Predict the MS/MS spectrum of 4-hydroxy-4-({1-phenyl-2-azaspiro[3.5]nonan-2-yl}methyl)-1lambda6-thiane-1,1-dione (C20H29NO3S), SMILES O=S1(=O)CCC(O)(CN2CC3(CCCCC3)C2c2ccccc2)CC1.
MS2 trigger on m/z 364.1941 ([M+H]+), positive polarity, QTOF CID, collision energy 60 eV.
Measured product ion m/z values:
67.043 = 6 = C4H5N+, 68.050 = 7 = C4H6N+, 69.070 = 2 = C5H9+, 77.039 = 52 = C6H5+,
79.055 = 100 = C6H7+, 80.050 = 29 = C5H6N+, 81.058 = 24 = C5H7N+, 81.070 = 52 = C6H9+,
82.066 = 60 = C5H8N+, 91.055 = 10 = C7H7+, 93.058 = 8 = C6H7N+, 94.066 = 82 = C6H8N+,
95.073 = 83 = C6H9N+, 108.081 = 54 = C7H10N+, 110.097 = 87 = C7H12N+, 112.076 = 3 = C6H10NO+,
117.071 = 2 = C9H9+, 145.033 = 5 = C6H9O2S+, 162.059 = 2 = C6H12NO2S+, 174.059 = 33 = C7H12NO2S+
Ion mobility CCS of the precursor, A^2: 190.8
